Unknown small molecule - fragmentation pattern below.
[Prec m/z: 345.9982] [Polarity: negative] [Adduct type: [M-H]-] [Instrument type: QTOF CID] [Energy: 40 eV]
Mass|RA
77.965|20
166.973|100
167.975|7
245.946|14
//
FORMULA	C13H14ClNO4S2
SMILES	CCCC(NS(=O)(=O)c1sc2ccccc2c1Cl)C(=O)O
NAME	2-(3-chloro-1-benzothiophene-2-sulfonamido)pentanoic acid
